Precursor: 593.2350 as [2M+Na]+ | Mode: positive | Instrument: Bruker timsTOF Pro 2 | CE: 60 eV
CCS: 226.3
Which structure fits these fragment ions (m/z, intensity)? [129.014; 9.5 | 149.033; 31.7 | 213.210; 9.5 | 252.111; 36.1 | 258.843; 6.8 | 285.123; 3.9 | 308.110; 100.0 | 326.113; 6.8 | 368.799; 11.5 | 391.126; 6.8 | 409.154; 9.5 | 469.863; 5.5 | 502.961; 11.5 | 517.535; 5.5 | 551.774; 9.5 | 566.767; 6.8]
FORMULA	C14H15N5O2
GROUPS	amide, benzene ring
SMILES	NC(=O)Cn1cc(C(=O)NC2Cc3ccccc3C2)nn1
